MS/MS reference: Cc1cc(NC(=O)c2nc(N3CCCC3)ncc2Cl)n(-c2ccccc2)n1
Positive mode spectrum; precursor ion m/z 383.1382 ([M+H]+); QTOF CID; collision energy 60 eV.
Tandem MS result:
intense (30-100%): 131.0614; 142.0174 [C5H5ClN3+]; 200.0827 [C11H10N3O+]
moderate (5-30%): 104.0503; 115.0065 [C4H4ClN2+]; 116.0505; 117.0580; 130.0171 [C4H5ClN3+]; 130.0658; 133.0764 [C8H9N2+]; 157.0769 [C10H9N2+]; 159.0559 [C9H7N2O+]; 160.0524; 182.0490 [C8H9ClN3+]; 184.0646 [C8H11ClN3+]
